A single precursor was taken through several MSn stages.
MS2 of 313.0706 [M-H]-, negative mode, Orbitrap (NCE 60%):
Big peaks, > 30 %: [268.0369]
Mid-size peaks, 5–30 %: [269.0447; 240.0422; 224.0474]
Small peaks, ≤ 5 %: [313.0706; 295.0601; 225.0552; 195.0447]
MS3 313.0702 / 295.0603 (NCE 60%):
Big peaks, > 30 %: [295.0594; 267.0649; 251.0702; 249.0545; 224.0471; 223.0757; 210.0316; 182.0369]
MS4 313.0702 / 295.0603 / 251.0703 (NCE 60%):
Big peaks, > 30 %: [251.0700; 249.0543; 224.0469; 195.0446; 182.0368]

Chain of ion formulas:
C17H13O6-, minus H2O gives C17H11O5-, minus CO2 gives C16H11O3-
- Provide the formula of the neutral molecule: C17H14O6
- Can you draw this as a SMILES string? CC(O)Cc1cc(O)c2c(c1)C(=O)c1cc(O)cc(O)c1C2=O
- Give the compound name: 1,3,8-trihydroxy-6-[(2S)-2-hydroxypropyl]anthracene-9,10-dione
- Organism(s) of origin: Penicillium restrictum, Penicillium oxalicum, Echinaster echinophorus, Echinaster brasiliensis
